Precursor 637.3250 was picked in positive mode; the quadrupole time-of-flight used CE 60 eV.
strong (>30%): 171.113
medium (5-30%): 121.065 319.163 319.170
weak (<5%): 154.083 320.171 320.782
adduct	[2M+H]+
neutral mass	318.1580
formula	C17H22N2O4
precursor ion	C34H45N4O8+
fragments	319.163 C17H23N2O4+, 171.113 C8H15N2O2+, 121.065 C8H9O+
smiles	Cc1ccc(CC(=O)N2CCC(CN3CCOC3=O)C2)cc1O
